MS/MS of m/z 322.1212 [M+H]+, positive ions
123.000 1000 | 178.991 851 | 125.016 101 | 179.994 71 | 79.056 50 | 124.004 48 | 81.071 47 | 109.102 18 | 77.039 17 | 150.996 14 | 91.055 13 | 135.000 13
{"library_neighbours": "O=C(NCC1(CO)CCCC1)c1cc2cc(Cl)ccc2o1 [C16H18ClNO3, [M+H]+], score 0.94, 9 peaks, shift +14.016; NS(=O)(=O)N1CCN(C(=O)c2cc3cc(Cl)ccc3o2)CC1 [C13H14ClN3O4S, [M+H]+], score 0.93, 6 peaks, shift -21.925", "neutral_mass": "321.1132", "formula": "C17H20ClNO3", "smiles": "O=C(NCC1CCCC(CO)C1)c1cc2cc(Cl)ccc2o1", "instrument": "Bruker timsTOF Pro 2", "collision_energy": "60 eV", "ccs": "177.7"}
